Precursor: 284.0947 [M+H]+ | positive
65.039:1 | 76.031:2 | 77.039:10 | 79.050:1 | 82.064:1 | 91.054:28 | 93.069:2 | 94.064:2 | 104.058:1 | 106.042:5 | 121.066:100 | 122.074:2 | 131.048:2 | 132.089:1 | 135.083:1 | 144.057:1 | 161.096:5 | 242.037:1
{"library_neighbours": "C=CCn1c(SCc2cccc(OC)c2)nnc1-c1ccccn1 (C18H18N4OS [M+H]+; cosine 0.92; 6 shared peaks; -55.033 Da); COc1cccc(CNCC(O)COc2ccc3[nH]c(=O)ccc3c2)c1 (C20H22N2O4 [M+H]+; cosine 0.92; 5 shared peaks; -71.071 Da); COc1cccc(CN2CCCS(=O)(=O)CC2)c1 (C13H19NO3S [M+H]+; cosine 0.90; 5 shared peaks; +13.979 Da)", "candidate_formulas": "C11H19F2NOS2 (-0.7 ppm), C13H17NO4S (-1.4 ppm), C14H18FNS2 (+3.4 ppm), C9H16F2N3O3P (-8.2 ppm); 26 CHNOPSFCl formulas within 10 ppm", "formula": "C13H17NO4S", "fragments": "121.066 C8H9O+; 91.054 C7H7+; 77.039 C6H5+", "smiles": "COc1cccc(CS(=O)(=O)CC(=O)NC2CC2)c1", "instrument": "Bruker timsTOF Pro 2", "collision_energy": "20/40/60 eV combined", "ccs": "157.7"}
